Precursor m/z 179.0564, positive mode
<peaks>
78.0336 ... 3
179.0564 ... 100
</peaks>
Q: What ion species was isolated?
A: [M+H]+
Q: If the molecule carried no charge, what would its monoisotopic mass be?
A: 178.0491
Q: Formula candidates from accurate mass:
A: C7H6N4O2 (+0.3 ppm), C7H14OS2 (+2.9 ppm)
Q: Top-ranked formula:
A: C7H6N4O2
Q: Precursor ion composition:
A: C7H7N4O2+
Q: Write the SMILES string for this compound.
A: Cn1nnc2c(C(=O)O)ccnc21
Q: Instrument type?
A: Orbitrap ID-X
Q: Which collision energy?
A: NCE 20
